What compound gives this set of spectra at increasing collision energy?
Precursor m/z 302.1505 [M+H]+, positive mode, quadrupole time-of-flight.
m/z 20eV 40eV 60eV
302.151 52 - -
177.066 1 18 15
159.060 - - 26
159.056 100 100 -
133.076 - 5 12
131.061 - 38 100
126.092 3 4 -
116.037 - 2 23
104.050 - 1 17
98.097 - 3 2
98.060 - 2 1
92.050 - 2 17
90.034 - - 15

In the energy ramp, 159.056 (C9H7N2O+) starts as the base peak and 131.061 (C8H7N2+) ends as it.
fragments: 177.066 C9H9N2O2+, 159.056 C9H7N2O+, 133.076 C8H9N2+, 131.061 C8H7N2+, 116.037 C7H4N2+, 104.050 C7H6N+, 92.050 C6H6N+, 90.034 C6H4N+
formula: C16H19N3O3
smiles: c1cc(C(=O)OCC2CC(=O)N(CC)C2)cc2ncn(C)c12
